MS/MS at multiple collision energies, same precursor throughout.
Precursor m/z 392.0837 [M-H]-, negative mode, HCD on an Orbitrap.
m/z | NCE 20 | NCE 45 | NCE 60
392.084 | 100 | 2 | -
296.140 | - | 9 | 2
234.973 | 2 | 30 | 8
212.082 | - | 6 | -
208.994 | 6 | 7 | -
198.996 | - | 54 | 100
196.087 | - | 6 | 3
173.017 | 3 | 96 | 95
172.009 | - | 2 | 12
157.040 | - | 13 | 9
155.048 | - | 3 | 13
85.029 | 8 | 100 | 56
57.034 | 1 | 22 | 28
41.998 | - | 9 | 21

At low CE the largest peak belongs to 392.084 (C18H19ClN3O3S-); by high CE, 198.996 (C10H3N2OS-) is largest.
Main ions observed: 234.973 C10H4ClN2OS-, 198.996 C10H3N2OS-, 173.017 C9H5N2S-, 172.009 C9H4N2S-, 157.040 C9H5N2O-, 85.029 C4H5O2-, 57.034 C3H5O-, 41.998 CNO-. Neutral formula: C18H20ClN3O3S. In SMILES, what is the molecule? Clc1ccc(-c2ncccc2NC(=O)N2CC(C)OC3(CCOC3)C2)s1.
